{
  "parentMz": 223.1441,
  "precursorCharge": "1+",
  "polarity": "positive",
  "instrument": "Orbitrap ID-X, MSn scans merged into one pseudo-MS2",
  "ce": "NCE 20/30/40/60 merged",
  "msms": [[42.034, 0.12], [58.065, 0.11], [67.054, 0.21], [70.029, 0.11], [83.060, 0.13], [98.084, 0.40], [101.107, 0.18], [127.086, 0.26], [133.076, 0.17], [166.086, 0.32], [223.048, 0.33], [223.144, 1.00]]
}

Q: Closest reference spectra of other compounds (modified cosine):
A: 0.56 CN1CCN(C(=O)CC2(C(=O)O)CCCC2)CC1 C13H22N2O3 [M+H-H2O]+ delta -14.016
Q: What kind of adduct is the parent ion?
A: [M+H-H2O]+
Q: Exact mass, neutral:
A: 240.1474
Q: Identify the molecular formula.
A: C12H20N2O3
Q: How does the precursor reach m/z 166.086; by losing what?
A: C3H7N
Q: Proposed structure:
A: CN1CCN(C(=O)C2C(C(=O)O)C2(C)C)CC1
